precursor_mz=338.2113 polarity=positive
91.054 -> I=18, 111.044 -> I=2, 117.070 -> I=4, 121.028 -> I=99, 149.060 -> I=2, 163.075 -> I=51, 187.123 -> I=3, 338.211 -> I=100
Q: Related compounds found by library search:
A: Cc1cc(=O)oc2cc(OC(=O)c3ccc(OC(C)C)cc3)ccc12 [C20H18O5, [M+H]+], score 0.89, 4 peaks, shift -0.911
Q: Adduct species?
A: [M+H]+
Q: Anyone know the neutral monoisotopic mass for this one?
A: 337.2042
Q: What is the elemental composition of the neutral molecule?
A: C22H27NO2
Q: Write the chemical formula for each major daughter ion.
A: 163.075 C10H11O2+, 121.028 C7H5O2+, 117.070 C9H9+, 91.054 C7H7+
Q: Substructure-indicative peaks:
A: 91.054 = benzyl/tropylium
Q: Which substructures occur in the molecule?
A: amide; benzene ring; piperidine
Q: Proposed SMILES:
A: c1(C(=O)N2CCC(Cc3ccccc3)CC2)ccc(OCCC)cc1
Q: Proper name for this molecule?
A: 4-benzyl-1-(4-propoxybenzoyl)piperidine
Q: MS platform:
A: Orbitrap ID-X
Q: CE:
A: NCE 20/45/60 merged
